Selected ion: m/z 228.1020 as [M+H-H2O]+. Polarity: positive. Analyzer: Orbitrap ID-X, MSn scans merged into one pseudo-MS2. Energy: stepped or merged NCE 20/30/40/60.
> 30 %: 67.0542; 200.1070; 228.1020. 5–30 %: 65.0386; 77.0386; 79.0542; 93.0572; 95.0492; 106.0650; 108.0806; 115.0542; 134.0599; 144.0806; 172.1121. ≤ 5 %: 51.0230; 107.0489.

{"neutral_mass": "245.1052", "precursor_ion": "C14H14NO2+", "fragments": "200.1070 C13H14NO+; 172.1121 C12H14N+; 106.0650 C7H8N+; 79.0542 C6H7+; 67.0542 C5H7+", "neutral_losses": "CO (carbon monoxide) to 200.1070", "diagnostic_ions": "77.0386 = phenyl", "formula": "C14H15NO3", "rdbe": "8", "groups": "carboxylic acid, amide, benzene ring", "smiles": "Cc1ccc(NC(=O)C2CC=CC2)cc1C(=O)O"}
